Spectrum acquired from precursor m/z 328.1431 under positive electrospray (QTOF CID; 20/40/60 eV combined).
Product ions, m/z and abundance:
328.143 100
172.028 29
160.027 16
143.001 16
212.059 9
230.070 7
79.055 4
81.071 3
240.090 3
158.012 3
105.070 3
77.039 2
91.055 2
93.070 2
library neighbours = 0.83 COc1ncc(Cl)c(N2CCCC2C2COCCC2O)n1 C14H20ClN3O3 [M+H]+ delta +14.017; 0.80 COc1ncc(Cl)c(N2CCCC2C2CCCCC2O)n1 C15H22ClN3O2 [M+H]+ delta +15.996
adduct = [M+H]+
formula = C15H22ClN3O3
rdbe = 6
smiles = C1COCC(C2CCCN2c2nc(OC)ncc2Cl)C1(C)O
